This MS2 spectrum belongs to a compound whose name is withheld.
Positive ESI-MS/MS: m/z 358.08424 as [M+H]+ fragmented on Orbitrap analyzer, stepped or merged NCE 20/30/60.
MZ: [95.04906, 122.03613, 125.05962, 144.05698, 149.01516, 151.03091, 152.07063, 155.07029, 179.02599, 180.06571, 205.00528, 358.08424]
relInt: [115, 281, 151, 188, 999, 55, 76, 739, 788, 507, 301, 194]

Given [M+H]+, one obtains M = 358.08424 - 1.0073 = 357.0770 Da.
56 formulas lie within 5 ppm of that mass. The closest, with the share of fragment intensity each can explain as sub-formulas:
C19H16ClNO4 +0.5 ppm, 100%
C11H16N7O3PS -0.9 ppm, 100%
C18H16NO5P +1.0 ppm, 100%
Fragment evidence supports C19H16ClNO4 and C18H16NO5P equally; accepted formula C19H16ClNO4 at +0.5 ppm with RDBE 12.
Consistent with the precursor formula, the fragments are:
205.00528 C11H6ClO2+, loss of C8H11NO2
180.06571 C9H10NO3+, loss of C10H7ClO
179.02599 C10H8ClO+, loss of C9H9NO3
149.01516 C9H6Cl+, loss of C10H11NO4
125.05962 C7H9O2+, loss of C12H8ClNO2
Proposed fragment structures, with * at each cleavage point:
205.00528 *C(=O)c1ccc(-c2ccc(Cl)cc2)o1
180.06571 *C(=O)Nc1cc(OC)cc(OC)c1
179.02599 *c1ccc(-c2ccc(Cl)cc2)o1
Assign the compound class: Anilides
All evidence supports C19H16ClNO4 with the connectivity COc1cc(NC(=O)c2ccc(-c3ccc(Cl)cc3)o2)cc(OC)c1.
